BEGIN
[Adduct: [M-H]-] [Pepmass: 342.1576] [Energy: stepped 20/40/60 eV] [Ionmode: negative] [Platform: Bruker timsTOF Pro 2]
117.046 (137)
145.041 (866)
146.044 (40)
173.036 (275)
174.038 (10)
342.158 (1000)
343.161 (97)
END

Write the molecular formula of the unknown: C17H21N5O3. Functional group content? amide; urea; benzene ring; piperidine; imidazole. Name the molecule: 1-methyl-8-[2-(2-oxo-2,3-dihydro-1H-1,3-benzodiazol-1-yl)acetyl]-1,3,8-triazaspiro[4.5]decan-2-one. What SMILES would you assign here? CN1C(=O)NCC12CCN(C(=O)Cn1c(=O)[nH]c3ccccc31)CC2.
